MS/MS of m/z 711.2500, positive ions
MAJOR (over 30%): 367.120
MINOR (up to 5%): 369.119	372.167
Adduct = [2M+Na]+
Neutral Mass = 344.1307
Formula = C17H20N4O2S
Instrument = Bruker timsTOF Pro 2
Collision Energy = 40 eV
Ccs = 252.5
